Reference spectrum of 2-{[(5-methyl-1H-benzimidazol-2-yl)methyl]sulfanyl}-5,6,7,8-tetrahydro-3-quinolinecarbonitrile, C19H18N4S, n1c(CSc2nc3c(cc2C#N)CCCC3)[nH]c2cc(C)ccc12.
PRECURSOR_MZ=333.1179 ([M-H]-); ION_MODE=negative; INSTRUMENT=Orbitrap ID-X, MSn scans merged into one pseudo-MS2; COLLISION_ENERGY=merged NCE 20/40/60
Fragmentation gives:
#Ion m/z  Abund  Annotation
57.9755  44.6
131.0614  2.2  C8H7N2-
161.0178  5.4  C8H5N2S-
175.0333  13.5  C9H7N2S-
189.0489  100.0  C10H9N2S-
305.0865  3.8  C17H13N4S-
306.1069  2.7  C18H16N3S-
333.1170  23.3  C19H17N4S-
